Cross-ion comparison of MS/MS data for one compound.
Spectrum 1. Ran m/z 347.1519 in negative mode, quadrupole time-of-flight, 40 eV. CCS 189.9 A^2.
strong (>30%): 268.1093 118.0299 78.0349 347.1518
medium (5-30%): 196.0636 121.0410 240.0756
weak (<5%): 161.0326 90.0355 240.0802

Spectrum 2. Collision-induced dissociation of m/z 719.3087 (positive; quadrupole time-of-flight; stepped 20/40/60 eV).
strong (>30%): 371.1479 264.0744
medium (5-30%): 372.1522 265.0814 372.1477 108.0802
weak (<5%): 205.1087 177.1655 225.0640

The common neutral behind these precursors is 348.1592 from 347.1519 as [M-H]-, 348.1597 from 719.3087 as [2M+Na]+.
Formula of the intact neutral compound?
C20H20N4O2
Product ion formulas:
from the [2M+Na]+ precursor, 371.1479 C20H20N4NaO2+; 264.0744 C13H11N3NaO2+; 108.0802 C7H10N+
Deduced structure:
Cc1ccc(CNC(=O)c2cccc(NC(=O)c3cccnc3)c2)n1C
Name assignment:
N-(3-{[(1,5-dimethyl-1H-pyrrol-2-yl)methyl]carbamoyl}phenyl)pyridine-3-carboxamide
